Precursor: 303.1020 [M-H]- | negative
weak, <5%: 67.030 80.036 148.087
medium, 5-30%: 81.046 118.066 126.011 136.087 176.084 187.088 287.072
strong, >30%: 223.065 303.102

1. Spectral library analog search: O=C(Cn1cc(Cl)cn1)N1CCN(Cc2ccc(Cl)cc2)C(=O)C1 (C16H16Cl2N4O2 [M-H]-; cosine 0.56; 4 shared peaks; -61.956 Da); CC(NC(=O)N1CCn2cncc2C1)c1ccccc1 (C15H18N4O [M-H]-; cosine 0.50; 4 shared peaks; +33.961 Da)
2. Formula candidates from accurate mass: C15H17ClN4O (+0.6 ppm), C12H18ClFN4O2 (-3.1 ppm), C13H21FN2OS2 (+4.4 ppm); 53 CHNOPSFCl formulas within 10 ppm
3. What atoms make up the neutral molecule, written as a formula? C15H17ClN4O
4. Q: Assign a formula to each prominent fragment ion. 287.072 C14H12ClN4O-; 223.065 C11H12ClN2O-; 187.088 C11H11N2O-; 148.087 C8H10N3-; 136.087 C7H10N3-; 126.011 C6H5ClN-; 118.066 C8H8N-; 81.046 C4H5N2-
5. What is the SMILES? C(c1c[nH]cn1)N(C)C1CCN(c2ccccc2Cl)C1=O
6. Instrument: Bruker timsTOF Pro 2
7. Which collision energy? stepped 20/40/60 eV
8. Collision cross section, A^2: 169.2
